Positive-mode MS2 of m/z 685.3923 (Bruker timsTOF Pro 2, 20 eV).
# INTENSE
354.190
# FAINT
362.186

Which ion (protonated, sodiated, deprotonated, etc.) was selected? [2M+Na]+
Molecular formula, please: C17H25N5O2
Which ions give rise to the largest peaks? 354.190 C17H25N5NaO2+
